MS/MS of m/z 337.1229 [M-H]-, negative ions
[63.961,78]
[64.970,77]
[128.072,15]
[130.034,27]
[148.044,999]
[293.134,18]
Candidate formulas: C14H16F2N6O2 (-0.3 ppm), C16H22N2O4S (+0.4 ppm), C16H19F5O2 (-1.0 ppm), C21H19FO3 (-4.9 ppm), C15H25Cl2FN2O (-7.8 ppm); 66 CHNOPSFCl formulas within 10 ppm
Q: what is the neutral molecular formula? C16H22N2O4S
Elemental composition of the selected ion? C16H21N2O4S-
Groups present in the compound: carboxylic acid, sulfonamide, benzene ring, piperidine
Connectivity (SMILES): c12ccccc1C(C)CN(S(=O)(=O)N1CCCC(C(=O)O)C1)C2
Which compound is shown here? 1-[(4-methyl-1,2,3,4-tetrahydroisoquinolin-2-yl)sulfonyl]piperidine-3-carboxylic acid
Instrument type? Bruker timsTOF Pro 2
CE: 40 eV
CCS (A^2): 186.0
